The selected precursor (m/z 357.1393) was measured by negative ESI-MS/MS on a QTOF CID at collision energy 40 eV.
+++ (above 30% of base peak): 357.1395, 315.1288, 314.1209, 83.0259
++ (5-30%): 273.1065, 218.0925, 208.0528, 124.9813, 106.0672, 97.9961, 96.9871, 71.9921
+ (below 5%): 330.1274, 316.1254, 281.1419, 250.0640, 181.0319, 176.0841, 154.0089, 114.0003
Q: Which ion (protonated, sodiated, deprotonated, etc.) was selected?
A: [M-H]-
Q: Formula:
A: C18H22N4O2S
Q: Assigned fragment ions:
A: 315.1288 C16H19N4OS-; 124.9813 C4HN2OS-; 106.0672 C7H8N-; 97.9961 C3H2N2S-; 96.9871 C3HN2S-
Q: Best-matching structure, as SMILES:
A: CC(=O)Nc1nc(C(=O)N2CCC(N(C)c3ccccc3)CC2)cs1
